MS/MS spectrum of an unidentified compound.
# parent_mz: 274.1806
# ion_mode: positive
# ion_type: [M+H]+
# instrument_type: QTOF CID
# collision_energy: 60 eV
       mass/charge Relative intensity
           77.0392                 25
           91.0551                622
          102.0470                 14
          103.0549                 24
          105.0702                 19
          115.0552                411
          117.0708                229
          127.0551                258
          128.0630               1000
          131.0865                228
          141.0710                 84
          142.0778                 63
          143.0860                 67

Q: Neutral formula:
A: C17H23NO2
Q: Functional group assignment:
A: carboxylic acid; tertiary amine; benzene ring; piperidine
Q: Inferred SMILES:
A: CC(C(=O)O)N1CCCC2(CCCc3ccccc32)C1
